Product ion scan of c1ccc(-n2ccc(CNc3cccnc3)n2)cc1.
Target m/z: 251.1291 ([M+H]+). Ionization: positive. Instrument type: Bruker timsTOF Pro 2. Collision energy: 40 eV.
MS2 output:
-----
77.039|7%
80.049|3%
94.053|4%
103.054|6%
104.050|3%
107.061|6%
116.050|12%
117.057|22%
128.050|4%
130.065|32%
145.076|4%
156.068|6%
157.076|100%
-----
CCS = 162.2
